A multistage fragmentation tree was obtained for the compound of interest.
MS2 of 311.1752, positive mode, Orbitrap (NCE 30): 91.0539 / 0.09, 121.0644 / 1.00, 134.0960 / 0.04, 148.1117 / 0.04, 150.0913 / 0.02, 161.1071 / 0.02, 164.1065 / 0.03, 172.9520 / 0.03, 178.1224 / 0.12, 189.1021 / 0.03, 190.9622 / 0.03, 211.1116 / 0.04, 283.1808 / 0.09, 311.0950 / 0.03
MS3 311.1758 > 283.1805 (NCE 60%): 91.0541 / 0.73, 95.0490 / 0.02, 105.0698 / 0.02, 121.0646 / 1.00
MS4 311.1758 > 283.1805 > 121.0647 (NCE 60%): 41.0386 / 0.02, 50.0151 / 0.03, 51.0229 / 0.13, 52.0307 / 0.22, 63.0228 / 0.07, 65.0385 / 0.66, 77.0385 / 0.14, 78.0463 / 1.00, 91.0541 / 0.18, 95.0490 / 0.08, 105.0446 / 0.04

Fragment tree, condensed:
C19H23N2O2+ -(CO)-> C18H23N2O+ -(C10H14N2)-> C8H9O+
adduct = [M+H]+
formula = C19H22N2O2
smiles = COc1cccc(CN2CCN(Cc3ccccc3)C(=O)C2)c1
